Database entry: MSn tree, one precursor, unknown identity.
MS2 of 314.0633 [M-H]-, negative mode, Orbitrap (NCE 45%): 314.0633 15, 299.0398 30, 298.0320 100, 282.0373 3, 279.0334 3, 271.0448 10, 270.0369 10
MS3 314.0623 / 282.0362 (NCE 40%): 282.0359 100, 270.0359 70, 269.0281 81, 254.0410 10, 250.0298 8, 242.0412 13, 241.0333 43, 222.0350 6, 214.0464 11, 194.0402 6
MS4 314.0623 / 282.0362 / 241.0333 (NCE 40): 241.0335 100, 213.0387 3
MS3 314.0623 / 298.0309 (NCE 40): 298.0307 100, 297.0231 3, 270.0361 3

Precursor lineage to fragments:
C17H10F2NO3-, minus CH4O gives C16H6F2NO2-, minus C2HO gives C14H5F2NO-
C17H10F2NO3-, minus CH4 gives C16H6F2NO3-
FORMULA	C17H11F2NO3
SMILES	COc1ccc(C(=O)c2c[nH]c3cc(F)c(F)cc3c2=O)cc1
